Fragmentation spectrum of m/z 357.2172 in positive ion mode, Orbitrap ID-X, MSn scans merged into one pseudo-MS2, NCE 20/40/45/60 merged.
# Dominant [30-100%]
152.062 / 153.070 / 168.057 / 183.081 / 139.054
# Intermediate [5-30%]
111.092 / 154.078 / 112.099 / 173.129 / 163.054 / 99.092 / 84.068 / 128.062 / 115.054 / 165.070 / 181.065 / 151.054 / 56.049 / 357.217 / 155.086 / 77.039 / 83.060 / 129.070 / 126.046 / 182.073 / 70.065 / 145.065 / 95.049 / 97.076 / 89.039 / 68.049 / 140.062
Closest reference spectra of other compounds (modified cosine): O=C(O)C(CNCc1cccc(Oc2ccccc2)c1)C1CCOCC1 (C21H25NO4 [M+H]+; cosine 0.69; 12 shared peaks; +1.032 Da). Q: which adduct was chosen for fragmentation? [M+H]+. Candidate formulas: C21H28N2O3 (-0.2 ppm), C15H34Cl2N4O (-2.9 ppm), C19H33O4P (-4.8 ppm); 20 CHNOPSFCl formulas within 5 ppm. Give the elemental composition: C21H28N2O3. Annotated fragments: 168.057 C12H8O+, 153.070 C12H9+, 152.062 C12H8+. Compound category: Benzenoids > Benzene and substituted derivatives > Diphenylethers. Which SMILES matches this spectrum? OCCOCCN1CCN(Cc2cccc(Oc3ccccc3)c2)CC1.
